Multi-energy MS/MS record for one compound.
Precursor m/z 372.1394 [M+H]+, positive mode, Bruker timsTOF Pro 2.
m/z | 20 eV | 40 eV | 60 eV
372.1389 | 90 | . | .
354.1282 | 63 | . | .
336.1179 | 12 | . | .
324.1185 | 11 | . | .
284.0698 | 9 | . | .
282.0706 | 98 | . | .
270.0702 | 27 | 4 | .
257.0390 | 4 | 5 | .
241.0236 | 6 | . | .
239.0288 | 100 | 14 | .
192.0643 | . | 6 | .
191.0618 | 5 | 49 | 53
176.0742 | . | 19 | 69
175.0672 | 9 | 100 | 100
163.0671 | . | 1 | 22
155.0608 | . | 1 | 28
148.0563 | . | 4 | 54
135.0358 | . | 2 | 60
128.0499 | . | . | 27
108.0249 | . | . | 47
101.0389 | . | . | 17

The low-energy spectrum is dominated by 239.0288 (C10H8FN2O2S+), the high-energy spectrum by 175.0672 (C10H8FN2+).
fragments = 354.1282 C16H21FN3O3S+, 336.1179 C16H19FN3O2S+, 324.1185 C15H19FN3O2S+, 282.0706 C12H13FN3O2S+, 270.0702 C11H13FN3O2S+, 239.0288 C10H8FN2O2S+, 175.0672 C10H8FN2+, 163.0671 C9H8FN2+
formula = C16H22FN3O4S
smiles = C(N(C)S(=O)(=O)c1ccc(-n2cc(C)cn2)c(F)c1)C(C)(CO)CO
